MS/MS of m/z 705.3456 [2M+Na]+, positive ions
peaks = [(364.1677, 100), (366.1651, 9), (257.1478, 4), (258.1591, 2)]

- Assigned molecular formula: C16H27N3O3S
- Which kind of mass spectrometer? Bruker timsTOF Pro 2
- Energy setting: 40 eV
- CCS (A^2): 256.7
